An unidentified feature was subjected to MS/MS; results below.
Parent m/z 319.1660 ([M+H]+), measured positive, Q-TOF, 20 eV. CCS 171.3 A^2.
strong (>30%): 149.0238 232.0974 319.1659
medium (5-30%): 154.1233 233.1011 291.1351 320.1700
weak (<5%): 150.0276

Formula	C17H22N2O4
Smiles	CC1C(N2CCOCC2)CCN1C(=O)c1cccc2c1OCO2
Name	4-[(2R,3R)-1-(1,3-dioxaindane-4-carbonyl)-2-methylpyrrolidin-3-yl]morpholine
